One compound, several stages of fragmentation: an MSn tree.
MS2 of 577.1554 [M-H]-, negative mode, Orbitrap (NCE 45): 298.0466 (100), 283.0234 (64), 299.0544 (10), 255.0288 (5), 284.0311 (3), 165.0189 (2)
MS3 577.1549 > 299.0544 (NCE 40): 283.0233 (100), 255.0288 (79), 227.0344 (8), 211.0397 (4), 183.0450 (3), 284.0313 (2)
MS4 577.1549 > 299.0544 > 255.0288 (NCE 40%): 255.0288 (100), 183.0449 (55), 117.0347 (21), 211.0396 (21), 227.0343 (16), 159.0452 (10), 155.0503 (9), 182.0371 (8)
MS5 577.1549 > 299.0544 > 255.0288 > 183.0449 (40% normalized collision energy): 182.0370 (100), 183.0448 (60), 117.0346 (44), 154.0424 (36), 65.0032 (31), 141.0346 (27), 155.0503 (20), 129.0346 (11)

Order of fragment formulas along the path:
C27H29O14- -(C11H18O8)-> C16H11O6- -(C2H4O)-> C14H7O5-
Give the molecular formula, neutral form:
C27H30O14
Predicted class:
Flavonoids / Flavonoid glycosides
Write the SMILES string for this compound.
COc1cc(O)c2c(=O)c(OC3OC(CO)C(O)C3OC3OC(C)C(O)C(O)C3O)c(-c3ccc(O)cc3)oc2c1
